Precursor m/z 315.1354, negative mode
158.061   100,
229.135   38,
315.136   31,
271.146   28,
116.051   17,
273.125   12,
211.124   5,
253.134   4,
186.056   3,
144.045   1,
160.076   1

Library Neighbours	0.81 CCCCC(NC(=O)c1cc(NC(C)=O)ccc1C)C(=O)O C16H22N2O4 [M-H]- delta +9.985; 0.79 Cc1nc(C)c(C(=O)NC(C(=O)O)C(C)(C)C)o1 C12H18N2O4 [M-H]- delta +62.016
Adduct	[M-H]-
Candidate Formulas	C17H20N2O4 (+1.2 ppm), C16H25ClO4 (-4.6 ppm), C12H26FO6P (-7.7 ppm); 46 CHNOPSFCl formulas within 10 ppm
Formula	C17H20N2O4
Fragments	273.125 C15H17N2O3-; 271.146 C16H19N2O2-; 229.135 C14H17N2O-; 158.061 C10H8NO-; 116.051 C8H6N-
Neutral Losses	C2H2O (ketene) to 273.125; CO2 (carbon dioxide) to 271.146
Smiles	CC(=O)N1c2ccccc2CC1C(=O)N(CC(=O)O)CC1CC1
Instrument	Bruker timsTOF Pro 2
Collision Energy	20 eV
Ccs	176.2
